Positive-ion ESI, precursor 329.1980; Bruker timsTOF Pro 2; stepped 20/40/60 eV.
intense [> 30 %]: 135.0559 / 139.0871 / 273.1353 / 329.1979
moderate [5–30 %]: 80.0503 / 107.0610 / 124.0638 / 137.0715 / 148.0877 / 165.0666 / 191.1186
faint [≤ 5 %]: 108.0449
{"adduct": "[M+H]+", "formula": "C18H24N4O2", "name": "1-(butan-2-yl)-5-cyclopropyl-N-(6-methoxypyridin-3-yl)-N-methyl-1H-pyrazole-4-carboxamide", "smiles": "CCC(C)n1ncc(C(=O)N(C)c2ccc(OC)nc2)c1C1CC1"}
